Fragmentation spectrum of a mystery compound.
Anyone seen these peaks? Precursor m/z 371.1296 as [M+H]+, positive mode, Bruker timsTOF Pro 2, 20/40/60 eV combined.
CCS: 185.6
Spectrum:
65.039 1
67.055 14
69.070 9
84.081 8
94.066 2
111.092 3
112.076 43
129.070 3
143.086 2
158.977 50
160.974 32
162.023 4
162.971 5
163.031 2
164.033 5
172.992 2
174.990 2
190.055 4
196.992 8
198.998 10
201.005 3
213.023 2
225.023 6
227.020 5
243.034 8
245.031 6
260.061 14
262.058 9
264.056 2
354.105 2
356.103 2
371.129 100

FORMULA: C18H24Cl2N2O2
NAME: 3-amino-N-{[4-(2,4-dichlorophenyl)oxan-4-yl]methyl}cyclopentane-1-carboxamide
SMILES: NC1CCC(C(=O)NCC2(c3ccc(Cl)cc3Cl)CCOCC2)C1
